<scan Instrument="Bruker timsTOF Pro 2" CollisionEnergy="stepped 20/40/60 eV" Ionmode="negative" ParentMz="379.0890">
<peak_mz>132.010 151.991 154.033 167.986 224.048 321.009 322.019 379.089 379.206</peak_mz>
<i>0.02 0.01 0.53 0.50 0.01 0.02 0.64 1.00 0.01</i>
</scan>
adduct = [M-H]-
neutral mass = 380.0961
precursor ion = C18H20ClN2O3S-
fragments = 322.019 C14H11ClN2O3S-, 167.986 C7H3ClNO2-, 154.033 C7H8NOS-
formula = C18H21ClN2O3S
rdbe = 9
groups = amide, benzene ring, thiazole, aryl chloride
smiles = CC(C)COc1ccc(NC(=O)c2cnc(C3CCCO3)s2)cc1Cl
